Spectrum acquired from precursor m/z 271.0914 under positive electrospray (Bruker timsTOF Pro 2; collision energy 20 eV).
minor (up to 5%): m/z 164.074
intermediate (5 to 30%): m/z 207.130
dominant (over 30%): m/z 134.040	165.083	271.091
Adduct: [M+H]+
Formula: C12H15FN2O2S
Precursor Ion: C12H16FN2O2S+
Fragments: 165.083 C9H10FN2+; 134.040 C8H5FN+
Smiles: CCCS(=O)(=O)N(C)Cc1ccc(F)cc1C#N
